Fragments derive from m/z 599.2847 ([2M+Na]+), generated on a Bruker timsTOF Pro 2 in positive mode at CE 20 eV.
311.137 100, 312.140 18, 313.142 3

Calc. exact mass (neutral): 288.1474. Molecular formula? C16H20N2O3. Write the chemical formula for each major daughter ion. 311.137 C16H20N2NaO3+.
